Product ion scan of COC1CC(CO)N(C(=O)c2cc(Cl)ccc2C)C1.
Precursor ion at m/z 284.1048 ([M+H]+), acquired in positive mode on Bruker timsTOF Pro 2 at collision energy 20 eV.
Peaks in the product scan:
dominant, over 30%: 153.010 [C8H6ClO+], 114.091 [C6H12NO+], 284.105 [C14H19ClNO3+]
intermediate, 5 to 30%: 266.095 [C14H17ClNO2+]
minor, up to 5%: 82.065 [C5H8N+], 125.015 [C7H6Cl+]
